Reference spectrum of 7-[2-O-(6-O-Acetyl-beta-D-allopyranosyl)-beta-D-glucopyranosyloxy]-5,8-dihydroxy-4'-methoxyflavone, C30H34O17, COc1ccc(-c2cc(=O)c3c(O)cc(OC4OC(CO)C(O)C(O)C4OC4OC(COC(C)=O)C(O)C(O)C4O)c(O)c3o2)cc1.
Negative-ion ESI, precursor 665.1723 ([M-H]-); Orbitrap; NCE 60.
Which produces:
intense: 284.0313, 299.0545 | moderate: 136.9880, 240.0420, 283.0237 | faint: 59.0137, 65.0032, 73.0294, 163.0038, 212.0477, 227.0345, 228.0421, 255.0289, 256.0369, 298.0467
